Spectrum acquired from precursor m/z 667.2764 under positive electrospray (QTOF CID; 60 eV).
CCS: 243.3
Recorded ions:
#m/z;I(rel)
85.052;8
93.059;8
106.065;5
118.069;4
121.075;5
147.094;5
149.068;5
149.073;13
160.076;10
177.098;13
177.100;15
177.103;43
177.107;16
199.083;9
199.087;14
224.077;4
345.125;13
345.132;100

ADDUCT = [2M+Na]+
FORMULA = C18H18N4O2
SMILES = C1COC(c2noc(-c3ccccc3)n2)CN1Cc1ccccn1
